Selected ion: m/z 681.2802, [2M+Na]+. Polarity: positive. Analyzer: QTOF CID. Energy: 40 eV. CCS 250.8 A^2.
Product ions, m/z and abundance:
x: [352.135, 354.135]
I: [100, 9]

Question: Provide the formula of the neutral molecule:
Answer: C19H23NO2S
Question: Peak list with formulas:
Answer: 352.135 C19H23NNaO2S+
